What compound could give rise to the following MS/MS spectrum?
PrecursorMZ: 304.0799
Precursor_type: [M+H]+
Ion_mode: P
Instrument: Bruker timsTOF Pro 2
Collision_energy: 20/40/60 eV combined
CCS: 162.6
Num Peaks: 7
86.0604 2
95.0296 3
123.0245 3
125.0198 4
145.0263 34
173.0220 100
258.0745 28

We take [M+H]+, so the intact neutral weighs 304.0799 - 1.0073 = 303.0726 Da.
Formula: C13H12F3NO4, +2.6 ppm, RDBE 7 (one of 50 candidates at 10 ppm).
Working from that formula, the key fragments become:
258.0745 C12H11F3NO2+, loss of formic acid (or H2O + CO) (CH2O2)
173.0220 C8H4F3O+, loss of C5H9NO3
145.0263 C7H4F3+, loss of C6H9NO4
125.0198 C7H3F2+, loss of C6H10FNO4
123.0245 C7H4FO+, loss of C6H9F2NO3
Fragment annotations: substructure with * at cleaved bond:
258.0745 *C1COCCN1C(=O)c1ccc(C(F)F)cc1F
173.0220 *C(=O)c1ccc(C(F)F)cc1F
145.0263 *c1ccc(C(F)F)cc1F
123.0245 *C(=O)c1ccc(*)cc1F
Output: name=4-[4-(difluoromethyl)-2-fluorobenzoyl]morpholine-3-carboxylic acid; formula=C13H12F3NO4; smiles=c1c(C(F)F)ccc(C(=O)N2CCOCC2C(=O)O)c1F
Some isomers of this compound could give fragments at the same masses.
